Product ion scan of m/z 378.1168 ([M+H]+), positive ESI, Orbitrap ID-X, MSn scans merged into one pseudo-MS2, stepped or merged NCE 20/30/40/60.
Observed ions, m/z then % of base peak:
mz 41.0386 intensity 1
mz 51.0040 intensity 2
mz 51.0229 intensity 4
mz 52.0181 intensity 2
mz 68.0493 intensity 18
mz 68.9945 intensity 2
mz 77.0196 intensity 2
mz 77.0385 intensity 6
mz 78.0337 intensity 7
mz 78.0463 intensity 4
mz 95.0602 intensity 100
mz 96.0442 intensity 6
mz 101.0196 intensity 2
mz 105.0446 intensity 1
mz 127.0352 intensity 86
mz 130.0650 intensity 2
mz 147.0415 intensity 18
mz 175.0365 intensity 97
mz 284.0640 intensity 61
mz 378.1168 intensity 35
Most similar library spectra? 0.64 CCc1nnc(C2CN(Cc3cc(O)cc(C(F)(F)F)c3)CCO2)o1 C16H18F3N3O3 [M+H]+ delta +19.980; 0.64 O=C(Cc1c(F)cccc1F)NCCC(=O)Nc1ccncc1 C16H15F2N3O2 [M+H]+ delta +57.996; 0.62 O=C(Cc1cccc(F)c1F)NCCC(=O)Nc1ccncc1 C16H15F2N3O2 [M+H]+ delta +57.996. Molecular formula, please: C17H14F3N5O2.
